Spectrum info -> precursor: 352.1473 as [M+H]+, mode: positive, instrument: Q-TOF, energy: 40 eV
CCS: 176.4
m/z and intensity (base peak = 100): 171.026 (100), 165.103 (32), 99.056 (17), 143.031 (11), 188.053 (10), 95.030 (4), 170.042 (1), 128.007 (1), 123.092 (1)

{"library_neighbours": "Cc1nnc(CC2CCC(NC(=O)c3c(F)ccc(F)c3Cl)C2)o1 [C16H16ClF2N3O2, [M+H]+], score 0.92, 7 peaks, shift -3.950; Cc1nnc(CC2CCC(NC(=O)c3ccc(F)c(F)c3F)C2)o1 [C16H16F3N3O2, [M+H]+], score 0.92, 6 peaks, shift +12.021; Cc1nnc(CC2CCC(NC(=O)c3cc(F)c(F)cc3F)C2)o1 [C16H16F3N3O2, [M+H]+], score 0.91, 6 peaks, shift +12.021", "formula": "C17H19F2N3O3", "smiles": "COc1ccc(F)c(C(=O)NC2CCC(Cc3nnc(C)o3)C2)c1F"}
